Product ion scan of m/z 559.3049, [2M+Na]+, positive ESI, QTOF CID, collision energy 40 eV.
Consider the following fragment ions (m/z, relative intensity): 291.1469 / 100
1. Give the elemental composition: C17H20N2O
2. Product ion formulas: 291.1469 C17H20N2NaO+
